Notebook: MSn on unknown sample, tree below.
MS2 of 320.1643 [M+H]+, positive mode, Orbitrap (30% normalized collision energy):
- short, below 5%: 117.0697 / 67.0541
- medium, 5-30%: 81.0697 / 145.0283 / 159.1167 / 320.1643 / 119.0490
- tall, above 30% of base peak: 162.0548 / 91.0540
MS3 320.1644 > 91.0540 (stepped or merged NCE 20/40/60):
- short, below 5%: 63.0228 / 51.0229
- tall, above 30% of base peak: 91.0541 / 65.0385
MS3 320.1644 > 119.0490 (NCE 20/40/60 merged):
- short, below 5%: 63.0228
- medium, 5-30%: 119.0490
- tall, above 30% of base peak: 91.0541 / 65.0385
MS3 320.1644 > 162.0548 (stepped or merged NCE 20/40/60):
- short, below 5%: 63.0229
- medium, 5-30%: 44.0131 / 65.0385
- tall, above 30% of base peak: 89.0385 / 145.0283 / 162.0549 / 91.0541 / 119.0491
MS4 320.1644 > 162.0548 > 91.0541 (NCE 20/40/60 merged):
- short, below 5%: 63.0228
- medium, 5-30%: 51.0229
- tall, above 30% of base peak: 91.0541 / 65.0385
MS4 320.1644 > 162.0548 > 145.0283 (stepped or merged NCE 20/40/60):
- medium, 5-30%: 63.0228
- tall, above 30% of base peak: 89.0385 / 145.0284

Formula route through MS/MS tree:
C21H22NO2+ -(C14H15NO2)-> C7H7+
C21H22NO2+ -(C13H15NO)-> C8H7O+
C21H22NO2+ -(C12H14)-> C9H8NO2+ -(C2HNO2)-> C7H7+
C21H22NO2+ -(C12H14)-> C9H8NO2+ -(H3N)-> C9H5O2+
Question: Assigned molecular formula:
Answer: C21H21NO2
Question: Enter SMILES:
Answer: C1CCCC1(CNC(=O)c1cc2ccccc2o1)c1ccccc1
